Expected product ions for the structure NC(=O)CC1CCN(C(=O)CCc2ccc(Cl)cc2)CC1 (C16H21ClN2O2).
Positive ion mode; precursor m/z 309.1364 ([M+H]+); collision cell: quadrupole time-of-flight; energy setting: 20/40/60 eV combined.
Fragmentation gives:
77.040:4[C6H5+] 80.051:3[C5H6N+] 82.066:52[C5H8N+] 83.050:7[C5H7O+] 89.040:3[C7H5+] 103.055:14[C8H7+] 125.016:51[C7H6Cl+] 125.108:4[C7H13N2+] 126.092:100[C7H12NO+] 139.032:26[C8H8Cl+] 143.119:72[C7H15N2O+] 309.138:99[C16H22ClN2O2+]
